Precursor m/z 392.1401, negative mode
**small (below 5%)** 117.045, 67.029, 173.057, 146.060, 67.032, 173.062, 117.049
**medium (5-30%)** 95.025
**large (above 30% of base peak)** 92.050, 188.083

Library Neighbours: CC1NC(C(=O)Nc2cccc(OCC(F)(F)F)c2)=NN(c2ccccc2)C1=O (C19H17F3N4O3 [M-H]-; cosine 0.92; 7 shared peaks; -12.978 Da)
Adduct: [M-H]-
Formula: C17H23N5O4S
Fragments: 188.083 C10H10N3O-; 95.025 C4H3N2O-; 92.050 C6H6N-
Rdbe: 9
Smiles: CC1N=C(C(=O)NCCN2CCS(=O)(=O)CC2)NN(c2ccccc2)C1=O
Instrument: Bruker timsTOF Pro 2
Collision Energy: 40 eV
Ccs: 194.8
